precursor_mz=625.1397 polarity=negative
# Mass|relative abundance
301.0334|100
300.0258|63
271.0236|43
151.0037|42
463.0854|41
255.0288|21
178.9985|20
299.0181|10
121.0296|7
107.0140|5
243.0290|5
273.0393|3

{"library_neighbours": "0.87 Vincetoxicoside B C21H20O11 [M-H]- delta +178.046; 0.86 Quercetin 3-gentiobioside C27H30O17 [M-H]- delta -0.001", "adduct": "[M-H]-", "candidate_formulas": "C26H24F5N6O5P (+0.6 ppm), C18H36Cl2N8O8S2 (-0.8 ppm), C32H27Cl2F3N4O2 (+1.1 ppm), C27H30O17 (-2.1 ppm), C19H34Cl2F2N8O5S2 (+5.0 ppm); 552 CHNOPSFCl formulas within 5 ppm", "formula": "C27H30O17", "fragments": "301.0334 C15H9O7-; 300.0258 C15H8O7-; 271.0236 C14H7O6-", "class": "Flavonoid glycosides", "np_class": "Shikimates and Phenylpropanoids > Flavonoids", "name": "Quercetin 3,4'-diglucoside", "smiles": "c1(-c2ccc(OC3OC(CO)C(O)C(O)C3O)c(O)c2)oc2cc(O)cc(O)c2c(=O)c1OC1OC(CO)C(O)C(O)C1O", "instrument": "Orbitrap ID-X", "collision_energy": "NCE 20/30/60 merged"}
